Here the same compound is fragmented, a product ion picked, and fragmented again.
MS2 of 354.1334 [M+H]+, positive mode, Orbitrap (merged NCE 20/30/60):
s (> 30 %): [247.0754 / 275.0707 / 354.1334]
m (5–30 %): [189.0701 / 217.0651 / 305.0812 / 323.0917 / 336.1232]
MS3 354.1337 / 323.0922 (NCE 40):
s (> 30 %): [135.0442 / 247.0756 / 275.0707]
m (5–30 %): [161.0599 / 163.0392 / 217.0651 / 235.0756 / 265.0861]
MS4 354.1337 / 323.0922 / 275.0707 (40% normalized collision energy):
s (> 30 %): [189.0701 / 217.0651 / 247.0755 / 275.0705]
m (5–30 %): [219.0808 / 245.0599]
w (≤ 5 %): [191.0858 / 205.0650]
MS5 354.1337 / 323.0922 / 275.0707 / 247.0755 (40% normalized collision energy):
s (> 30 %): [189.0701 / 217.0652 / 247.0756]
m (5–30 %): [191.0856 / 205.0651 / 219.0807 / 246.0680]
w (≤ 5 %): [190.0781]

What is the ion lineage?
C20H20NO5+, minus CH5N gives C19H15O5+, minus CH4O2 gives C18H11O3+, minus CO gives C17H11O2+
Q: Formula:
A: C20H19NO5
Q: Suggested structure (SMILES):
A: CN1Cc2c(ccc3c2OCO3)C2C(O)Cc3cc4c(cc3C21)OCO4
Q: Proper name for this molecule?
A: Chelidonine
